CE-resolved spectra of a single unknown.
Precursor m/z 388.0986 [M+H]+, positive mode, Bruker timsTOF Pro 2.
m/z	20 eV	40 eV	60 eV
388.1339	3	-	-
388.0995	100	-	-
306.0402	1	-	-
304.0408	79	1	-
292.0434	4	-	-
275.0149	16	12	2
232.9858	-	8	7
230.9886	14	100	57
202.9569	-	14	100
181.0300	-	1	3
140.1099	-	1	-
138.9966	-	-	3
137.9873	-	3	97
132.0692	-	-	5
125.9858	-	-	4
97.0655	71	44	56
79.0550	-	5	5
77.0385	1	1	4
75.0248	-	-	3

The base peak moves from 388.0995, C17H23ClNO5S+, at the lowest energy to 202.9569, C7H4ClO3S+, at the highest.
{"fragments": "304.0408 C12H15ClNO4S+; 275.0149 C11H12ClO4S+; 230.9886 C9H8ClO3S+; 202.9569 C7H4ClO3S+; 97.0655 C6H9O+", "formula": "C17H22ClNO5S", "smiles": "CCS(=O)(=O)c1ccc(Cl)c(C(=O)N2CCOC3(CCCOC3)C2)c1"}
